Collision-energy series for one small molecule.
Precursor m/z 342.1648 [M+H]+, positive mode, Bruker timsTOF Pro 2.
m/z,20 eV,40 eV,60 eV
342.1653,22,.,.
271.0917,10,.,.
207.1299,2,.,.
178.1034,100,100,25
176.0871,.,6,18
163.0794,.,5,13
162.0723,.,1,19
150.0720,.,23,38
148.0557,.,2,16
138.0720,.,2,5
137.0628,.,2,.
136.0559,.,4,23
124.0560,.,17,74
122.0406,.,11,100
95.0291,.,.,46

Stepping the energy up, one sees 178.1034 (C11H13FN+) lose its lead to 122.0406 (C7H5FN+).
FRAGMENTS: 178.1034 C11H13FN+, 176.0871 C11H11FN+, 162.0723 C10H9FN+, 150.0720 C9H9FN+, 148.0557 C9H7FN+, 136.0559 C8H7FN+, 124.0560 C7H7FN+, 122.0406 C7H5FN+
FORMULA: C16H24FN3O2S
SMILES: Fc1ccc(N2CCC(N(C)S(=O)(=O)N3CCCC3)CC2)cc1
NAME: N-[1-(4-fluorophenyl)piperidin-4-yl]-N-methylpyrrolidine-1-sulfonamide
